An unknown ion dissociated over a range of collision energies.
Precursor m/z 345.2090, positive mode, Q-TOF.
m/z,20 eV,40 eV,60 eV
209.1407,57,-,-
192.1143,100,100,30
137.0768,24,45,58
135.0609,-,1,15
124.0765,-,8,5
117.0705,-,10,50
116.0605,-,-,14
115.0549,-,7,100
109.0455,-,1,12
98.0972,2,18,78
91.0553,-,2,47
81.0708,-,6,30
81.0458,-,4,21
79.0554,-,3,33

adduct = [M+H]+
fragments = 209.1407 C10H17N4O+, 192.1143 C10H14N3O+, 137.0768 C9H10F+, 135.0609 C9H8F+, 109.0455 C7H6F+, 98.0972 C6H12N+, 81.0708 C6H9+
formula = C19H25FN4O
smiles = Cc1ccc(C(C)NC(=O)N2CCC(Cn3cccn3)CC2)cc1F
